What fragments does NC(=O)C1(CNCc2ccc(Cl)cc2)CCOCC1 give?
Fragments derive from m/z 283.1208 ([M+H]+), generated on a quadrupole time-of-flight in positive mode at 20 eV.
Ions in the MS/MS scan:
```text
113.061,2
125.016,57
130.088,3
154.043,100
266.095,22
283.121,45
```
